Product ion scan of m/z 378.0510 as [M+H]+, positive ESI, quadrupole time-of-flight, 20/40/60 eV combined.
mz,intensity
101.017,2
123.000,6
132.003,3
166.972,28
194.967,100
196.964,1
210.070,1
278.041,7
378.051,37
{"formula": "C17H16ClN3OS2", "smiles": "O=C(c1sc2ccccc2c1Cl)N1CCC(Nc2nccs2)CC1", "name": "1-(3-chloro-1-benzothiophene-2-carbonyl)-N-(1,3-thiazol-2-yl)piperidin-4-amine"}
